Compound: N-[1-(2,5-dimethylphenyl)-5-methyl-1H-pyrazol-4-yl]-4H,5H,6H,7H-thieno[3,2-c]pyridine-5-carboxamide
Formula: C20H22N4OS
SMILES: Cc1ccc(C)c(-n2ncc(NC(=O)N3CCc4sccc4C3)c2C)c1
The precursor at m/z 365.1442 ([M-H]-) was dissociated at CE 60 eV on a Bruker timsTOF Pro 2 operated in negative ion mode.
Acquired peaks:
104.051 / 10,
109.011 / 100 <C6H5S->,
122.035 / 9 <C5H4N3O->,
123.015 / 42 <C6H5NS->,
130.066 / 51,
134.006 / 13 <C7H4NS->,
136.022 / 18 <C7H6NS->,
155.059 / 14,
156.081 / 9 <C11H10N->,
158.084 / 71,
162.000 / 18 <C8H4NOS->,
171.093 / 17 <C11H11N2->
CCS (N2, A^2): 200.9
